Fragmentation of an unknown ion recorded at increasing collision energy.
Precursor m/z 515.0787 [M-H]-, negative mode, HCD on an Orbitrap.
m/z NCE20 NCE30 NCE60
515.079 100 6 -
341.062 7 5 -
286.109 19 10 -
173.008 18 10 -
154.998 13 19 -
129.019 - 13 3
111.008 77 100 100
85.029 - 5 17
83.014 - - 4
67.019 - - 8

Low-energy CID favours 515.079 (C20H22BCl2N2O9-), whereas high-energy CID favours 111.008 (C5H3O3-).
Fragments: 111.008 C5H3O3-; 85.029 C4H5O2-
Formula: C20H23BCl2N2O9
Class: Benzenoids > Benzene and substituted derivatives > Benzoic acids and derivatives
Smiles: OC(=O)CC1(CC(=O)O)OB(C(CC(C)C)NC(=O)CNC(=O)c2cc(Cl)ccc2Cl)OC1=O
Name: Ixazomib
